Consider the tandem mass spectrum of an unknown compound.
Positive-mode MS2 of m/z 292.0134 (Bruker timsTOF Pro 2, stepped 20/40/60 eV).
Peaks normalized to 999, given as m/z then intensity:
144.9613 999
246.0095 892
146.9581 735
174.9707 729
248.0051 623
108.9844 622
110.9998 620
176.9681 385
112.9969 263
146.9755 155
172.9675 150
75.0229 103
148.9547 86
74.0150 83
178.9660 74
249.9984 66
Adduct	[M+H]+
Formula	C11H11Cl2NO4
Smiles	CC(NC(=O)COc1cc(Cl)cc(Cl)c1)C(=O)O
Name	(2R)-2-[2-(3,5-dichlorophenoxy)acetamido]propanoic acid
